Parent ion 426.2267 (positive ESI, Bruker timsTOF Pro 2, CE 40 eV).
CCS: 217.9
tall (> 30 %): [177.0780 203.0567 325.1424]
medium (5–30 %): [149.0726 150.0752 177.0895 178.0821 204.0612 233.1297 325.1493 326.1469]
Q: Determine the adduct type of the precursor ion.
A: [M+NH4]+
Q: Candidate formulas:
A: C18H30F6OS (+1.8 ppm), C15H30Cl2N8O (+2.2 ppm), C20H32Cl2F2N2 (+4.4 ppm), C21H24N6O3 (+4.6 ppm); 113 CHNOPSFCl formulas within 10 ppm
Q: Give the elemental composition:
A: C21H24N6O3
Q: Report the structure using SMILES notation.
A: Cc1ccc(NC(=O)C(C)(C)C)cc1NC(=O)c1cnn(-c2ccc(=O)[nH]n2)c1C
